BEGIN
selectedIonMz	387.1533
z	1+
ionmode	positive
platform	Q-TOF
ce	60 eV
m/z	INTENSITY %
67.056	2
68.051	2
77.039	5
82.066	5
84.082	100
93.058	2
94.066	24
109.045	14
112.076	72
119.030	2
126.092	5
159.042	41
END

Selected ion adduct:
[M+H]+
Molecule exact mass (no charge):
386.1453
Proposed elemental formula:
C18H21F3N2O4
Precursor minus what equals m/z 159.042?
C10H16N2O4
What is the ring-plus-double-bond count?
8
Structure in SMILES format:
CC(=O)N1CCC(C(=O)N(CC(=O)O)Cc2ccc(C(F)(F)F)cc2)CC1
